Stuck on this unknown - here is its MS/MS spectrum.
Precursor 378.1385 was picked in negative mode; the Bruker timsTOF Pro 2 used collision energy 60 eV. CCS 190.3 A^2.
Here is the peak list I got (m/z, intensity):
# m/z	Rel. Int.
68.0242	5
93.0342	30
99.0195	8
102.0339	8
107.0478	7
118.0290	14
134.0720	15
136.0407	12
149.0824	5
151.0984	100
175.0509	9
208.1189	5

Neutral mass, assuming [M-H]-: 378.1385 + 1.0073 = 379.1458 Da.
Of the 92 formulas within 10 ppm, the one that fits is C17H19F2N5O3 (+0.5 ppm, RDBE 10).
Fragment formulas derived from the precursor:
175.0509 C9H7N2O2-, loss of C8H11F2N3O
151.0984 C7H11N4-, loss of C10H7F2NO3
136.0407 C7H6NO2-, loss of C10H12F2N4O
134.0720 C7H8N3-, loss of C10H10F2N2O3
118.0290 C7H4NO-, loss of C10H14F2N4O2
99.0195 C3H3N2O2-, loss of C14H15F2N3O
93.0342 C6H5O-, loss of C11H13F2N5O2
Fragmentation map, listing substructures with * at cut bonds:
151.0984 *N1CCCCC1c1nc[nH]n1
136.0407 *NC(=O)c1ccccc1O*
134.0720 *CCCCC(*)c1nc[nH]n1
118.0290 *NC(=O)c1ccccc1*
Spectrum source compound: O=C(NCC(=O)N1CCCCC1c1nc[nH]n1)c1ccccc1OC(F)F, C17H19F2N5O3.
Mirror-image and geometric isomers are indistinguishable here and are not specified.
